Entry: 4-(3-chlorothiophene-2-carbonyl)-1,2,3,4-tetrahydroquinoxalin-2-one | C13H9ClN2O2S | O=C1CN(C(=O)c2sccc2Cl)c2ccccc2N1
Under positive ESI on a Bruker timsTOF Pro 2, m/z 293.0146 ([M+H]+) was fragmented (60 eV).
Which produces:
high (over 30%)	144.952 [C5H2ClOS+]
mid (5 to 30%)	116.957 [C4H2ClS+], 72.985, 81.988 [C4H2S+]
low (up to 5%)	119.061 [C7H7N2+]
